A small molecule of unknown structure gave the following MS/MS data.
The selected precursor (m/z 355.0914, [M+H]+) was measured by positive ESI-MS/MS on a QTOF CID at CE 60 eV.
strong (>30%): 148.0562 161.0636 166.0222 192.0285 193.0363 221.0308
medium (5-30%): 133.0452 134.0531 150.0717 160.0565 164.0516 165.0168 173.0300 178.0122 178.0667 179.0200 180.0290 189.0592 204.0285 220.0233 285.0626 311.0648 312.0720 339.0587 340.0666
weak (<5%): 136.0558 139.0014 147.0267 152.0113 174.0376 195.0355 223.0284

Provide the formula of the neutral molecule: C19H15FN2O2S
Any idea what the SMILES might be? COc1ccccc1-c1nc(-c2cc3c(cc2F)NC(=O)CC3)cs1
